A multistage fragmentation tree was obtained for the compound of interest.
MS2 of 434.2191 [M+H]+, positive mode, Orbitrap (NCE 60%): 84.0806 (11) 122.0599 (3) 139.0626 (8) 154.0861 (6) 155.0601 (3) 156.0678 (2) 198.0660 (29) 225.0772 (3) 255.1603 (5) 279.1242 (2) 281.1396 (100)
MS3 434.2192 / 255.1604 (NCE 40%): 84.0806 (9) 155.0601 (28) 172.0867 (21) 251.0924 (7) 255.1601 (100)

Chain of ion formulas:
C24H28N5O3+, minus C9H9NO3 gives C15H19N4+
1. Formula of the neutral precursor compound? C24H27N5O3
2. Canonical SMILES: N1(c2ccc(-c3cccc(NC(=O)Nc4ccc(OC)cc4OC)c3)nn2)CCCCC1
3. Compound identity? 3-(2,4-DIMETHOXYPHENYL)-1-{3-[6-(PIPERIDIN-1-YL)PYRIDAZIN-3-YL]PHENYL}UREA
